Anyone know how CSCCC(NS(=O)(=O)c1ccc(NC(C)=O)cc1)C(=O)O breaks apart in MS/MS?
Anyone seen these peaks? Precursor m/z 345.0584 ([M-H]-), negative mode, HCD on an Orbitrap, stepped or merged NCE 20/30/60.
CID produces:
strong (over 30%): m/z 134.0601 [C8H8NO-]	198.0214 [C8H8NO3S-]
medium (5 to 30%): m/z 92.0498 [C6H6N-]	213.0323 [C8H9N2O3S-]	345.0560 [C13H17N2O5S2-]
weak (up to 5%): m/z 41.0027 [C2HO-]	63.9618 [O2S-]	77.9647 [NO2S-]	149.0708	150.0549	297.0531 [C12H13N2O5S-]
